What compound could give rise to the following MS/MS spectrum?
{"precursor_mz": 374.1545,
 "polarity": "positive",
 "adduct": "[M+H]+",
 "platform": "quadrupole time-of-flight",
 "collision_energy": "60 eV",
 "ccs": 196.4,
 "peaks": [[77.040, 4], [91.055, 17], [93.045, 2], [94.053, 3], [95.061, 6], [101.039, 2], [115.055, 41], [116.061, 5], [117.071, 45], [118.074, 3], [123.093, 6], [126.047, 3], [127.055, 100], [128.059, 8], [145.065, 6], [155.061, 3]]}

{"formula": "C19H23N3O3S", "smiles": "CCn1cc(C2CS(=O)(=O)CCN2C(=O)C2CC2c2ccccc2)cn1", "name": "3-(1-ethyl-1H-pyrazol-4-yl)-4-(2-phenylcyclopropanecarbonyl)-1lambda6-thiomorpholine-1,1-dione"}
